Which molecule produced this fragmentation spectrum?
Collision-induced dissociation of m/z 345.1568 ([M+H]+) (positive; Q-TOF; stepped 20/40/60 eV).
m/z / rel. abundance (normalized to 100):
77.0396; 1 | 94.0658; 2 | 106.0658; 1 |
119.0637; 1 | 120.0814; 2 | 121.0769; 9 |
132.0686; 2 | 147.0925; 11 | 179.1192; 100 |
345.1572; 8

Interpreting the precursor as [M+H]+ gives M = 345.1568 - 1.0073, i.e. 344.1495 Da.
Formula: C17H20N4O4, +3.1 ppm, RDBE 10 (one of 61 candidates at 10 ppm).
Fragments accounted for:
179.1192 C10H15N2O+, loss of C7H6N2O3
147.0925 C9H11N2+, loss of C8H10N2O4
121.0769 C7H9N2+, loss of C10H12N2O4
Proposed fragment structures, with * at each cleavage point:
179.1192 *C1CCCc2cn(CCOC)nc21
147.0925 *CCn1cc2c(n1)C(*)CCC2
121.0769 *C1CCCc2cn(*)nc21
Identification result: 5-{[2-(2-methoxyethyl)-4,5,6,7-tetrahydro-2H-indazol-7-yl]carbamoyl}pyridine-3-carboxylic acid (C17H20N4O4) with SMILES COCCn1cc2c(n1)C(NC(=O)c1cncc(C(=O)O)c1)CCC2.
